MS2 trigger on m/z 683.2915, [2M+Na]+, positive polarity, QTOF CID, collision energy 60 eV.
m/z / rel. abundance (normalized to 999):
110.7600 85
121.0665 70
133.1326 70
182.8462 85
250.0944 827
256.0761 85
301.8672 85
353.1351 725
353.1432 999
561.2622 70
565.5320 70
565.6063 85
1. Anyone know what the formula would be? C17H22N4OS
2. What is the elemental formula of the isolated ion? C34H44N8NaO2S2+
3. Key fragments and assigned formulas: 250.0944 C13H13N3NaO+
4. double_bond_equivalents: 9
5. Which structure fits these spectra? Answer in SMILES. Cc1cc(NC(=O)C(c2ccccc2)N2CCSCC2)n(C)n1
